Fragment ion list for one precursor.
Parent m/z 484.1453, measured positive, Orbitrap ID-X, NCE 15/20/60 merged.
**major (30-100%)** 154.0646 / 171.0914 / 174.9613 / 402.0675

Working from [M+H]+: M = 484.1453 - 1.0073 = 483.1380 Da.
Of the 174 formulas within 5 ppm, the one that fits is C25H26ClN3O3S (-0.7 ppm, RDBE 14).
Fragments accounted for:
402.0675 C19H17ClN3O3S+, loss of C6H10
174.9613 C6H4ClO2S+, loss of C19H23N3O
171.0914 C11H11N2+, loss of C14H16ClNO3S
Suggested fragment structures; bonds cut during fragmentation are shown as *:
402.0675 *N(CC(=O)NN=Cc1cccc2ccccc12)S(=O)(=O)c1ccc(Cl)cc1
174.9613 *S(=O)(=O)c1ccc(Cl)cc1
171.0914 *NN=Cc1cccc2ccccc12
Annotation: O=C(CN(C1CCCCC1)S(=O)(=O)c1ccc(Cl)cc1)NN=Cc1cccc2ccccc12, C25H26ClN3O3S
